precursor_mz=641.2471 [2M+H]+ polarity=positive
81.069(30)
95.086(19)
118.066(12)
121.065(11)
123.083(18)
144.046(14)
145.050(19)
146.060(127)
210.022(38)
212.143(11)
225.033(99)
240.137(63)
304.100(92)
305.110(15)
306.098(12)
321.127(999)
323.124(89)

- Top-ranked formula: C16H20N2O3S
- Can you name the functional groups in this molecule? amide; sulfonamide; benzene ring
- SMILES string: O=S(N)(=O)c1ccc2c(c1)N(C(=O)CC1=CCCCC1)CC2
- Instrument: Bruker timsTOF Pro 2
- CE: stepped 20/40/60 eV
- Collision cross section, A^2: 239.2
